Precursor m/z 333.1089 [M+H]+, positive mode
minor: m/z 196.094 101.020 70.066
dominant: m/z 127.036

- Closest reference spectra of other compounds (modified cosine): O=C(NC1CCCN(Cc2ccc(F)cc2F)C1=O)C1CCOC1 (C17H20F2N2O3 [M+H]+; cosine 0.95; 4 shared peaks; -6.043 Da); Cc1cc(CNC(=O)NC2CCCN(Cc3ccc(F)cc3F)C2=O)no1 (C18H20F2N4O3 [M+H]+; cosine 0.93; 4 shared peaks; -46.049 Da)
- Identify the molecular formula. C14H18F2N2O3S
- What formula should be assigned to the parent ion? C14H19F2N2O3S+
- Which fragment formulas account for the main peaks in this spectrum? 196.094 C11H12F2N+, 127.036 C7H5F2+
- Annotated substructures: lactam; sulfonamide; benzene ring; aryl fluoride
- SMILES: CCS(=O)(=O)NC1CCCN(Cc2ccc(F)cc2F)C1=O
- MS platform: Bruker timsTOF Pro 2
- CE: 40 eV
- Collision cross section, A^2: 171.0
